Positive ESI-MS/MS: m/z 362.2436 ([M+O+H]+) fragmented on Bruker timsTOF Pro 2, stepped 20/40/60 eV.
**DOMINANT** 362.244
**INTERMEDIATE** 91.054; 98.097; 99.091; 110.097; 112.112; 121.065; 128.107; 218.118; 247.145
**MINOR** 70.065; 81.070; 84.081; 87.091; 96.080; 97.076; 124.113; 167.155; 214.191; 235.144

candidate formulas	C10H29F2N9O2 (+0.5 ppm), C20H31N3O2 (-0.6 ppm), C17H32FN3O3 (-3.9 ppm), C18H36NO3P (-5.4 ppm); 11 CHNOPSFCl formulas within 10 ppm
formula	C20H31N3O2
rdbe	7
smiles	COc1cccc(CC(=O)N2CCN(CC3CCCCN3C)CC2)c1
